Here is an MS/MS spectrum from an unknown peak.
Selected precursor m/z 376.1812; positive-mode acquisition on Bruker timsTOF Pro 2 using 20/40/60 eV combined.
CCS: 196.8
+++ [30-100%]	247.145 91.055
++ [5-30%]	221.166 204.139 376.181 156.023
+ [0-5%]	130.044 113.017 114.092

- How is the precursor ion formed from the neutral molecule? [M+H]+
- Top-ranked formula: C18H25N5O2S
- Propose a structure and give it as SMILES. CCc1nnc(NC(=O)NC2CN(Cc3ccccc3)CCC2CO)s1
